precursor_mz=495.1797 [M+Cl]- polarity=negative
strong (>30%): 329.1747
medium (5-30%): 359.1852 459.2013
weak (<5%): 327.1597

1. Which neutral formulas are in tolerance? C22H32F3N2O3P (+0.1 ppm), C18H32N6O6S (-0.2 ppm), C25H32O8 (+1.3 ppm); 94 CHNOPSFCl formulas within 5 ppm
2. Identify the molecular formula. C25H32O8
3. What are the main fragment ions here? 459.2013 C25H31O8-
4. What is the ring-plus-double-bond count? 10
5. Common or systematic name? Prednisolone hemisuccinate
6. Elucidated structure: C1=CC2(C)C(=CC1=O)CCC1C2C(O)CC2(C)C1CCC2(O)C(=O)COC(=O)CCC(=O)O
7. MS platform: Orbitrap ID-X
8. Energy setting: 15% (normalized)
